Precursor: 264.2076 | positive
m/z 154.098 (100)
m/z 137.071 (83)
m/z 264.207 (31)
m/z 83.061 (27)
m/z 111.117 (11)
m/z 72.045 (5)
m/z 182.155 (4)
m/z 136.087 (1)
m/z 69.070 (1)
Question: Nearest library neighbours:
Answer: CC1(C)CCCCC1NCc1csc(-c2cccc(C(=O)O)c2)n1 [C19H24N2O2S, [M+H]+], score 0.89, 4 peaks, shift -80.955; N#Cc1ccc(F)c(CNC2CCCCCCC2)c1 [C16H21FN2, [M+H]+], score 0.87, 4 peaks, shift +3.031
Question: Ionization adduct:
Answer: [M+H]+
Question: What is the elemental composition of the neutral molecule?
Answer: C15H25N3O
Question: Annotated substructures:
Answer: amide, pyrazole
Question: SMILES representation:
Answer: C1CCCCC(C)(NC(=O)CCn2cc(C)cn2)C1
Question: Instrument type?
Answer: Bruker timsTOF Pro 2
Question: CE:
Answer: 20 eV
